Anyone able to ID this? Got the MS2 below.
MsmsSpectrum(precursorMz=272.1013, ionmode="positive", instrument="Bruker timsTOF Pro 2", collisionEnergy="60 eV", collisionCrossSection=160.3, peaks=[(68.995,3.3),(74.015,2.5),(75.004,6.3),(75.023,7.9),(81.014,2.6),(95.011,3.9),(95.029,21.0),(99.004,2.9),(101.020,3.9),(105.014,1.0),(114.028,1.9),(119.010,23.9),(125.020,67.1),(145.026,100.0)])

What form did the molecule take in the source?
[M+H]+
Give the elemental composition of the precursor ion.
C12H13F3N3O+
Top-ranked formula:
C12H12F3N3O
Double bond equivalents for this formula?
7
Output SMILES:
CC(C)c1nnc(NCc2cc(F)c(F)c(F)c2)o1
